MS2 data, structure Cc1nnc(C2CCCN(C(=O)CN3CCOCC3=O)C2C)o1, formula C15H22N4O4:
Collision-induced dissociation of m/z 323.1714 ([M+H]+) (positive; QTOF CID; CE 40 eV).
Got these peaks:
strong (>30%): 86.061 [C4H8NO+] 114.056 [C5H8NO2+] 139.088 [C7H11N2O+] 182.130 [C9H16N3O+]
medium (5-30%): 142.051 [C6H8NO3+]
weak (<5%): 140.119 [C7H14N3+]
Collision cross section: 168.4
